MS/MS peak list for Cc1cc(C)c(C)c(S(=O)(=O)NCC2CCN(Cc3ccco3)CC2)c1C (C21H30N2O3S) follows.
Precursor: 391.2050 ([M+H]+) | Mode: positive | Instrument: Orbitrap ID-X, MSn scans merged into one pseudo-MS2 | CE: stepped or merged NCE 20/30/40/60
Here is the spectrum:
mz[81.0333]=100 "C5H5O+",
mz[391.2057]=48 "C21H31N2O3S+",
mz[96.0806]=45 "C6H10N+",
mz[309.1632]=27 "C16H25N2O2S+",
mz[178.1227]=21 "C11H16NO+",
mz[105.0698]=20,
mz[149.0233]=17,
mz[287.1401]=14,
mz[65.0385]=13 "C5H5+",
mz[53.0385]=11 "C4H5+",
mz[126.0548]=10,
mz[133.1011]=9 "C10H13+",
mz[82.0650]=8 "C5H8N+",
mz[80.0493]=8 "C5H6N+",
mz[67.0542]=6 "C5H7+",
mz[68.0494]=6 "C4H6N+",
mz[79.0541]=5 "C6H7+",
mz[77.0385]=5 "C6H5+",
mz[51.0229]=4 "C4H3+",
mz[95.0490]=4 "C6H7O+"
